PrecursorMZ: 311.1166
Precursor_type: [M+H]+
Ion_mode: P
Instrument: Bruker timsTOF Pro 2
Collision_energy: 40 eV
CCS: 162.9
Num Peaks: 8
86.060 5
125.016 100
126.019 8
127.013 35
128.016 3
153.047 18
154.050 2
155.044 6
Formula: C15H19ClN2O3
Smiles: CC(C)(C(=O)N1CCOC(C(N)=O)C1)c1ccccc1Cl
